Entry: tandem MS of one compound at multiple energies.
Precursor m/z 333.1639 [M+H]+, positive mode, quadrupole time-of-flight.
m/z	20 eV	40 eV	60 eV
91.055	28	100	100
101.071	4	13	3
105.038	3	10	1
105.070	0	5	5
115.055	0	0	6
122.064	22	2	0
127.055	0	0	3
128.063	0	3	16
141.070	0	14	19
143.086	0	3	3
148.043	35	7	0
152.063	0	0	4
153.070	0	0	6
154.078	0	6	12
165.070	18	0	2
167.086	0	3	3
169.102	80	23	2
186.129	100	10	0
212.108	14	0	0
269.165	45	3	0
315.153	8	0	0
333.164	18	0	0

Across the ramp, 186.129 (C13H16N+) is the base peak at the low end and 91.055 (C7H7+) at the high end.
Formula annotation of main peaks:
269.165 C17H21N2O+; 212.108 C14H14NO+; 186.129 C13H16N+; 169.102 C13H13+; 165.070 C13H9+; 154.078 C12H10+; 148.043 C5H10NO2S+; 141.070 C11H9+
Molecular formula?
C18H24N2O2S
Structure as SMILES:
CC(CS(C)=O)NC(=O)N1C2C=C(c3ccccc3)CC1CC2
